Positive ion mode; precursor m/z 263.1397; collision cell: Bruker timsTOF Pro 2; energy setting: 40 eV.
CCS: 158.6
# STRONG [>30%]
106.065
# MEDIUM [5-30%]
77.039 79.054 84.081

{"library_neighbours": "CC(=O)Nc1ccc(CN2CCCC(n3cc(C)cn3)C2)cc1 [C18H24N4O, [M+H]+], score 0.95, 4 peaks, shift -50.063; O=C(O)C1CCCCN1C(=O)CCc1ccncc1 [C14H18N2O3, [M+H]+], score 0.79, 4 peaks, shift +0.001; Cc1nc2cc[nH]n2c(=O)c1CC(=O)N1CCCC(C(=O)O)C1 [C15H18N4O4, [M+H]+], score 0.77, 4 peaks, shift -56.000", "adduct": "[M+H]+", "neutral_mass": "262.1317", "candidate_formulas": "C11H19FN2O4 (-1.8 ppm), C14H18N2O3 (+2.6 ppm), C12H20F2N2S (+3.4 ppm), C9H18F4N2O2 (+7.6 ppm), C14H18F4 (-7.8 ppm); 13 CHNOPSFCl formulas within 10 ppm", "formula": "C14H18N2O3", "precursor_ion": "C14H19N2O3+", "smiles": "CCc1ccnc(C(=O)N(C2CC2)C(C)C(=O)O)c1"}
